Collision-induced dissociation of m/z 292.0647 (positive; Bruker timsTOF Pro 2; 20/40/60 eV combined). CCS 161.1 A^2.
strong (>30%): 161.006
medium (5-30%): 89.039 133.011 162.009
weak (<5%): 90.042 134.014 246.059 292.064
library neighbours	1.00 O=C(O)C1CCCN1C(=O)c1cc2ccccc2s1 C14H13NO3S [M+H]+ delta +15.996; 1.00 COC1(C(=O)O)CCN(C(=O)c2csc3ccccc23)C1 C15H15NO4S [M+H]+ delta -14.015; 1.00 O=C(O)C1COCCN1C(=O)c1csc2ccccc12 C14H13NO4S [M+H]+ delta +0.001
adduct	[M+H]+
candidate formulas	C7H10F5N5S (-1.0 ppm), C14H13NO4S (+3.1 ppm), C8H14N5O3PS (+6.6 ppm); 44 CHNOPSFCl formulas within 10 ppm
formula	C14H13NO4S
fragments	161.006 C9H5OS+; 133.011 C8H5S+
smiles	O=C(O)C1CN(C(=O)c2csc3ccccc23)CCO1
name	4-(1-benzothiophene-3-carbonyl)morpholine-2-carboxylic acid
